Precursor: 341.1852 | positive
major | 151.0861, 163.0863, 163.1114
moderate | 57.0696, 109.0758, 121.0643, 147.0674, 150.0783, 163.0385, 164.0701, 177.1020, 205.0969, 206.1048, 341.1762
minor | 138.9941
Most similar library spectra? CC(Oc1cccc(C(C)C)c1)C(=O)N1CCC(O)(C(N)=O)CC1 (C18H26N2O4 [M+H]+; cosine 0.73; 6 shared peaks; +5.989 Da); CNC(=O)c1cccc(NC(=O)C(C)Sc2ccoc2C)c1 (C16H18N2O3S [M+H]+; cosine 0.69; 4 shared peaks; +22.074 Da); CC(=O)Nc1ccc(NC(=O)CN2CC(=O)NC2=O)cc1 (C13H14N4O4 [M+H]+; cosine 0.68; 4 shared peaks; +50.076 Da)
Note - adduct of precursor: [M+H]+
What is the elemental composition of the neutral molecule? C20H24N2O3
RDBE: 10
Substance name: N-[3-(acetylamino)phenyl]-2-(4-isopropylphenoxy)propanamide
Propose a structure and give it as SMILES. CC(=O)Nc1cccc(NC(=O)C(C)Oc2ccc(C(C)C)cc2)c1
Which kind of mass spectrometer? Orbitrap ID-X
Which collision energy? NCE 30
